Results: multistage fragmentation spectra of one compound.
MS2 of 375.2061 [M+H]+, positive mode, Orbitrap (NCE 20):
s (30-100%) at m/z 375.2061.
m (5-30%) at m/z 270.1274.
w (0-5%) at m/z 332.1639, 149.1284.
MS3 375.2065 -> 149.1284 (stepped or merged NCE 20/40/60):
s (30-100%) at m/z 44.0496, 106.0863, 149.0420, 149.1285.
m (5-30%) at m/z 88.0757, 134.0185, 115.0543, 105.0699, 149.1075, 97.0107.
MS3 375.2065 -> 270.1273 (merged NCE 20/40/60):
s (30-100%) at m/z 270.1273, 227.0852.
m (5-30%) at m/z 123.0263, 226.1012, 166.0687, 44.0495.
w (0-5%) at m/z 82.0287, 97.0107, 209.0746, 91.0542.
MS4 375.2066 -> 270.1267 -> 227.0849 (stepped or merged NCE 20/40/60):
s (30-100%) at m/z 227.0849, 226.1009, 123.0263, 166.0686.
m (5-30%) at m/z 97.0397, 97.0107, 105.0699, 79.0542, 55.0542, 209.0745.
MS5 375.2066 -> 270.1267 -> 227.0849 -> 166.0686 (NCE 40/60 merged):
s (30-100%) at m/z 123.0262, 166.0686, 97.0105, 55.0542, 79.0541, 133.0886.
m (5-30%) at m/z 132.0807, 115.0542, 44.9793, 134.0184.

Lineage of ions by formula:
C16H31N4O4S+ -(C10H14N2O2S)-> C6H17N2O2+
C16H31N4O4S+ -(C4H11NO2)-> C12H20N3O2S+ -(C2H5N)-> C10H15N2O2S+ -(CH3NO2)-> C9H12NS+
Formula: C16H30N4O4S
Smiles: NCCOCCOCCNC(=O)CCCCC1SCC2NC(=O)NC21
